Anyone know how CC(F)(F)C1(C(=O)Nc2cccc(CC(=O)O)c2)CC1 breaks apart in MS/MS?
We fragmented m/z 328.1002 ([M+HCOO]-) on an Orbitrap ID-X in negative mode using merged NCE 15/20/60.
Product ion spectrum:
# > 30 %
282.094 [C14H14F2NO3-]	238.104 [C13H14F2NO-]	270.094 [C13H14F2NO3-]
# 5–30 %
198.092 [C13H12NO-]	132.046 [C8H6NO-]	158.061 [C10H8NO-]	146.061 [C9H8NO-]	218.098 [C13H13FNO-]	41.998 [CNO-]
# ≤ 5 %
65.040 [C5H5-]	196.077 [C13H10NO-]	197.085 [C13H11NO-]	155.087	156.082 [C11H10N-]	44.998 [CHO2-]
